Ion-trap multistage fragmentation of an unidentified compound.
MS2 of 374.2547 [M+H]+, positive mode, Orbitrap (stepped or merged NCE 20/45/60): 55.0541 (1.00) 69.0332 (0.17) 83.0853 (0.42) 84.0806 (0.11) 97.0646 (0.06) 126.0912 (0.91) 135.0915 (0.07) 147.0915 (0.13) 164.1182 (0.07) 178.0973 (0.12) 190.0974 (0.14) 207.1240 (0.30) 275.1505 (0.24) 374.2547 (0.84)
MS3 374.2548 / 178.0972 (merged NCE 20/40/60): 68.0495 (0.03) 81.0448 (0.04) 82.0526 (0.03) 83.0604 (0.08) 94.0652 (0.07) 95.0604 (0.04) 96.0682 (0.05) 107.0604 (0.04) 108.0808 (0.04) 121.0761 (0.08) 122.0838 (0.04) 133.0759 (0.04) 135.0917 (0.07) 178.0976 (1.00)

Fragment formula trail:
C20H32N5O2+, minus C11H20N2O gives C9H12N3O+
Q: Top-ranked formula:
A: C20H31N5O2
Q: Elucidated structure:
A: CC1CCN(C(=O)N2CC(CNC(=O)C3CC3)C(c3cncn3C)C2)CC1
